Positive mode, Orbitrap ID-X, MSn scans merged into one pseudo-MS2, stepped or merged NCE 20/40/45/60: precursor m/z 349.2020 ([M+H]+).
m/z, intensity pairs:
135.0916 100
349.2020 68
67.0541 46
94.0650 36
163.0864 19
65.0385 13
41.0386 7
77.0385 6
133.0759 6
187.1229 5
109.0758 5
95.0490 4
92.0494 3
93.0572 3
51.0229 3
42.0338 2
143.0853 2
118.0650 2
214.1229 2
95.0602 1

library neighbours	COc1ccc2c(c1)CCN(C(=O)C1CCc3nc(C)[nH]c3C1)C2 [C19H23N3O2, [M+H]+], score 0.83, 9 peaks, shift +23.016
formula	C21H24N4O
groups	amide, nitrile, benzene ring, piperidine, imidazole
smiles	Cc1nc2c([nH]1)CC(C(=O)N1CCC(C#N)(c3ccccc3)CC1)CC2
